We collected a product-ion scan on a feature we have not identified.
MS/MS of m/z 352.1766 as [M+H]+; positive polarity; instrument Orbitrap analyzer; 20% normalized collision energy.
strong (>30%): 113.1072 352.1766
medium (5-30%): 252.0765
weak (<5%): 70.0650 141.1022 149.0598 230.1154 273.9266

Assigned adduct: [M+H]+. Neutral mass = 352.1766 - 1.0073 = 351.1693 Da.
Exam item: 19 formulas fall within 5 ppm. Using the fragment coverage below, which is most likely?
C19H21N5O2 -0.6 ppm, 99%
C10H23FN9O2P -0.9 ppm, 99%
C11H25N7O4S +1.3 ppm, 98%
C11H23ClFN9O -1.4 ppm, 99%
C14H22ClN9 +1.9 ppm, 95%
Result: C19H21N5O2 (-0.6 ppm, RDBE 12). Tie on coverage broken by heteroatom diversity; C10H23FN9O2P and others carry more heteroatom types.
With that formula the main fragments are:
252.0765 C14H10N3O2+, loss of C5H12N2
141.1022 C7H13N2O+, loss of C12H9N3O
113.1072 C6H13N2+, loss of C13H9N3O2
70.0650 C4H8N+, loss of C15H14N4O2
Putative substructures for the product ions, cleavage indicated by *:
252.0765 *CC(=O)N1c2ccccc2C(=O)Nc2cccnc21
141.1022 *C(=O)CN1CCN(C)CC1
113.1072 *CN1CCN(C)CC1
Name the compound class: Benzodiazepines / 1,4-benzodiazepines
Structure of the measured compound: pirenzepine, C19H21N5O2, c1ccc2c(n1)N(C(=O)CN1CCN(C)CC1)c1ccccc1C(=O)N2.
